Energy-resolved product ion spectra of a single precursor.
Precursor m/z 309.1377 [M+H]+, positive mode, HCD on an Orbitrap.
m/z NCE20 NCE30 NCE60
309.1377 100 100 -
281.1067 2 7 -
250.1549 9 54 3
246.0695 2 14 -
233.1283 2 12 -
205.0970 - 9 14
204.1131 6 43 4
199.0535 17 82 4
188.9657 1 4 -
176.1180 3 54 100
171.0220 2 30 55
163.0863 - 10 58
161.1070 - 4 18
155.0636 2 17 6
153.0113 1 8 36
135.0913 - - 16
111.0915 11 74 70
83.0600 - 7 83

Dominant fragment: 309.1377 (C14H21N4O2S+) at low energy, 176.1180 (C10H14N3+) at high energy.
Q: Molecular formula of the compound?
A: C14H20N4O2S
Q: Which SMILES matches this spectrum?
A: CCOC(=O)C1=C(C)NC(=S)NC1c1cn(CC)nc1C
